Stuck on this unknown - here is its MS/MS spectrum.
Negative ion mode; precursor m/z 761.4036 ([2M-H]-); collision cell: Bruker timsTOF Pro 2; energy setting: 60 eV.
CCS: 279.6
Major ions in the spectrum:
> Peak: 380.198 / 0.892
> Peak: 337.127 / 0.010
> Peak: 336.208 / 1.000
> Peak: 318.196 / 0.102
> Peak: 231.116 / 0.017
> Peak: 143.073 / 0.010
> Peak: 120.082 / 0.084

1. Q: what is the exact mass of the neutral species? 381.2052
2. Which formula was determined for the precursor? C44H53N6O6-
3. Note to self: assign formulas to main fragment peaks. 380.198 C22H26N3O3-; 336.208 C21H26N3O-; 318.196 C21H24N3-; 120.082 C8H10N-
4. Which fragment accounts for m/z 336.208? C21H26N3O-
5. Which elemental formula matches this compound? C22H27N3O3
6. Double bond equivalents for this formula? 11
7. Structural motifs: carboxylic acid; amide; tertiary amine; benzene ring; piperazine
8. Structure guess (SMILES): Cc1cccc(C)c1NC(=O)CN1CCN(Cc2cccc(C(=O)O)c2)CC1
